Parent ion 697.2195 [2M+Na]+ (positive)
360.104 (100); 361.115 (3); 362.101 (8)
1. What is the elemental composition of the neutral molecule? C17H20FNO3S
2. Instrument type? Bruker timsTOF Pro 2
3. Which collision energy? 40 eV
4. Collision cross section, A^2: 253.1
